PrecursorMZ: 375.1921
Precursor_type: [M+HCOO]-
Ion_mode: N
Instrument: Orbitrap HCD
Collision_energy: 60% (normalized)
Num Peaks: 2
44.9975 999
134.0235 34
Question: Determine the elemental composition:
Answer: C19H26N2O3
Question: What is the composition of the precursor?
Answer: C20H27N2O5-
Question: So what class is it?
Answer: Benzoxazoles / Benzoxazolones
Question: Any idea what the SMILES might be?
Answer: CC1CC(NC(=O)CCn2c(=O)oc3ccccc32)CC(C)(C)C1
